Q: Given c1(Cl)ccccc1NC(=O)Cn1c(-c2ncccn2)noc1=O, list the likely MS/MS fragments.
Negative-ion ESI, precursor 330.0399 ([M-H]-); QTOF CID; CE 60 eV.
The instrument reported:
s 30-100% at m/z 163.026 [C6H3N4O2-].
m 5-30% at m/z 115.030; 119.035 [C5H3N4-]; 119.038; 126.010 [C6H5ClN-]; 151.008.
w 0-5% at m/z 151.004.
Ion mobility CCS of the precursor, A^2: 165.9
